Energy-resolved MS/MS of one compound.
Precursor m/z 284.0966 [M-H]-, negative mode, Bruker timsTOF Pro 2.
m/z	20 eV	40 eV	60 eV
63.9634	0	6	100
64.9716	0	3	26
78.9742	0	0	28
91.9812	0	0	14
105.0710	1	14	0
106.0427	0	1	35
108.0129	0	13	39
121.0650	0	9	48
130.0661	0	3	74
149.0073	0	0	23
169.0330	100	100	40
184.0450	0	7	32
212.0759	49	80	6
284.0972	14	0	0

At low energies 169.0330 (C8H9O2S-) dominates the spectrum; 63.9634 (O2S-) does so at high energies.
{"fragments": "212.0759 C10H14NO2S-; 184.0450 C8H10NO2S-; 169.0330 C8H9O2S-; 149.0073 C8H5OS-; 108.0129 C2H6NO2S-; 105.0710 C8H9-; 64.9716 HO2S-; 63.9634 O2S-", "formula": "C13H19NO4S", "smiles": "CCc1ccccc1S(=O)(=O)N(CC)C(C)C(=O)O"}
